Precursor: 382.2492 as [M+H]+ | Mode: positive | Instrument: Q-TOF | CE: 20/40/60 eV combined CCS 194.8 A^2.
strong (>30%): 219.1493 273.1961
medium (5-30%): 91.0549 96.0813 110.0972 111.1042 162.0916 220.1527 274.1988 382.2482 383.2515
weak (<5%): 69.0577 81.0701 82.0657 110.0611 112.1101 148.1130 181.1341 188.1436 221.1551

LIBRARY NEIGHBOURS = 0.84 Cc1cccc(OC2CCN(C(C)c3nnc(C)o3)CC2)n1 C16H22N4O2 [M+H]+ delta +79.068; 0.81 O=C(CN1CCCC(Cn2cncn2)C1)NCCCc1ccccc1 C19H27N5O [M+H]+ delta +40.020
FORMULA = C23H31N3O2
PRECURSOR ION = C23H32N3O2+
SMILES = CCN(Cc1ccccc1)C(=O)C(C)N1CCC(Oc2ccncc2C)CC1
NAME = N-benzyl-N-ethyl-2-{4-[(3-methylpyridin-4-yl)oxy]piperidin-1-yl}propanamide
